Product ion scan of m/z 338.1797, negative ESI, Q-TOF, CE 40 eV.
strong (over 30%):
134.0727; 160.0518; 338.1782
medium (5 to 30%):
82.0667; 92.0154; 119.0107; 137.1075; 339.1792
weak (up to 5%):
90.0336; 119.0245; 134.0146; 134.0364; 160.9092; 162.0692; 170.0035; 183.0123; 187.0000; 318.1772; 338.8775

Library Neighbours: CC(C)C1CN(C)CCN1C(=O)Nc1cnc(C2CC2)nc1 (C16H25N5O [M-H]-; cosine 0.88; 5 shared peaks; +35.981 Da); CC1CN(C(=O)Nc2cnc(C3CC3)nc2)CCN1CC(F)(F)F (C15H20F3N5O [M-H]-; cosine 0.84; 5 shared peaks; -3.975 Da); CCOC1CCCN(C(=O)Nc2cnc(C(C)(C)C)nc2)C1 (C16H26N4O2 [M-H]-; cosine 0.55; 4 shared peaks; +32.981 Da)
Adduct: [M-H]-
Neutral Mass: 339.1871
Formula: C16H23F2N5O
Rdbe: 7
Groups: tertiary amine, urea, piperazine, pyrimidine
Smiles: c1(NC(=O)N2CCN(CC(F)F)C(CC)C2)cnc(C2CC2)nc1
